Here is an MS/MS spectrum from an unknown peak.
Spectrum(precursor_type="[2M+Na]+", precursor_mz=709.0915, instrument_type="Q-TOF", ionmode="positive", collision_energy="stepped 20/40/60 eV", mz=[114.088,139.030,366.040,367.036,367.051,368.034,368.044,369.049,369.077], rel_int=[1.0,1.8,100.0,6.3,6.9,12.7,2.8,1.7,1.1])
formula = C12H14ClN5O3S
groups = amide; sulfonamide; benzene ring; aryl chloride
name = 2-[3-(2-chlorobenzenesulfonamido)-1H-1,2,4-triazol-1-yl]-N,N-dimethylacetamide
smiles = CN(C)C(=O)Cn1cnc(NS(=O)(=O)c2ccccc2Cl)n1
